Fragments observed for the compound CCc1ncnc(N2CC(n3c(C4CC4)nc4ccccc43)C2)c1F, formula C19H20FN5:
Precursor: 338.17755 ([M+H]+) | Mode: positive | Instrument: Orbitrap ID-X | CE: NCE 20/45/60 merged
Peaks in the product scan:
56.04909 3 C3H6N+
71.02868 7
78.03334 4
98.03961 5
125.05052 83 C6H6FN2+
152.06154 3 C7H7FN3+
165.06957 11
169.07593 2 C11H9N2+
170.07228 20
180.09297 58 C9H11FN3+
185.10731 8 C12H13N2+
338.17702 100 C19H21FN5+
